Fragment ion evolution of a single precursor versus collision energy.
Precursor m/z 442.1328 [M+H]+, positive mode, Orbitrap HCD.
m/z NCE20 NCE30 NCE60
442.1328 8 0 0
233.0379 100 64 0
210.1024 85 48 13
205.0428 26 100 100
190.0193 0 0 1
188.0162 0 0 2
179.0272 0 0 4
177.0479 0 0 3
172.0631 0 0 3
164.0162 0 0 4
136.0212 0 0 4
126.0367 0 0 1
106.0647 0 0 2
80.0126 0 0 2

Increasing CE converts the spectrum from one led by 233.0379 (C11H9N2O2S+) to one led by 205.0428 (C10H9N2OS+).
formula: C24H19N5O2S
smiles: CC(C(=O)Nc1ccccc1-c1cn2ccccc2n1)n1nc(-c2cccs2)ccc1=O
